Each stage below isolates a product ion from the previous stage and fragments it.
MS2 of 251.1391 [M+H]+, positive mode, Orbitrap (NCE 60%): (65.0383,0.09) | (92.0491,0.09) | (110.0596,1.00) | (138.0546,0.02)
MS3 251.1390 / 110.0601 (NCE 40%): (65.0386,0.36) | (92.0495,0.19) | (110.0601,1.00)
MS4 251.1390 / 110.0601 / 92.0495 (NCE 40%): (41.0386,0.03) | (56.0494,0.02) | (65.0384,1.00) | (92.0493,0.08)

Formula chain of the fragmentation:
C13H19N2O3+, minus C7H11NO2 gives C6H8NO+, minus H2O gives C6H6N+
1. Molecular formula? C13H18N2O3
2. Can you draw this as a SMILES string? Cc1cccnc1C(=O)NC(CC(C)C)C(=O)O
